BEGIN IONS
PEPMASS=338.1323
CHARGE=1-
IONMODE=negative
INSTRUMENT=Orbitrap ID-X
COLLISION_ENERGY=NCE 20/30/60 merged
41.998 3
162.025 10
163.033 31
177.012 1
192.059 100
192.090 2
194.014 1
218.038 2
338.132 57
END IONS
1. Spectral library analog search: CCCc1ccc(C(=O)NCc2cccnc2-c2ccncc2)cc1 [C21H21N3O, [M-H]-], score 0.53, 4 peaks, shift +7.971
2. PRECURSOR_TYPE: [M-H]-
3. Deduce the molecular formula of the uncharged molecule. C19H21N3OS
4. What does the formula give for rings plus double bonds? 11
5. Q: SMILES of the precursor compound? CCC(C(=O)NCCc1ncc(-c2cccs2)[nH]1)c1ccccc1
